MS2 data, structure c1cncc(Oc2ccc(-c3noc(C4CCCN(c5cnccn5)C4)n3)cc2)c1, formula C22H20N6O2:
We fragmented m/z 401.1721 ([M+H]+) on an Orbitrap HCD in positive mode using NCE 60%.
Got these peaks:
over 30%: [108.0556	134.0713	162.1026]
5 to 30%: [67.0542	94.0651	97.0396	107.0603	122.0712	172.0870	212.0821]
up to 5%: [81.0447	120.0557]
